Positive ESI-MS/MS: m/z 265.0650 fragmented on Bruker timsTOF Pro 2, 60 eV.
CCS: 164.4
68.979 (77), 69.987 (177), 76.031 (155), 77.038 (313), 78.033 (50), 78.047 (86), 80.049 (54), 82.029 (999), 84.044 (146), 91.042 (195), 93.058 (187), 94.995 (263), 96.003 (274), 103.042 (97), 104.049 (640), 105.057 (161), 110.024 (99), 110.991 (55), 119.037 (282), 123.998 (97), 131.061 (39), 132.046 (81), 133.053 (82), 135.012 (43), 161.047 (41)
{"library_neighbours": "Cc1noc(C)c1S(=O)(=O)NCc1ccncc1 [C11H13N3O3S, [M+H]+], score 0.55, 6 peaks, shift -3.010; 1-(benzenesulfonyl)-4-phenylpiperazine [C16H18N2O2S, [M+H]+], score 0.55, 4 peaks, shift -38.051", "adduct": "[M+H]+", "neutral_mass": "264.0569", "formula": "C12H12N2O3S", "fragments": "119.037 C7H5NO+; 104.049 C7H6N+; 96.003 C5H4S+; 94.995 C5H3S+; 93.058 C6H7N+; 91.042 C6H5N+; 82.029 C4H4NO+; 77.038 C6H5+", "diagnostic_ions": "77.038 = phenyl", "smiles": "Cc1cc(C(=O)Nc2cccc(S(C)=O)c2)on1"}
